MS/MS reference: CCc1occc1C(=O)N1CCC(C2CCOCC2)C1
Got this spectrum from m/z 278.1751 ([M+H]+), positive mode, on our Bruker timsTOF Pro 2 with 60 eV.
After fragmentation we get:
77.040 -> 5
79.056 -> 3
80.027 -> 19
91.055 -> 4
93.071 -> 2
95.050 -> 13
108.021 -> 42
123.045 -> 100
CCS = 168.8
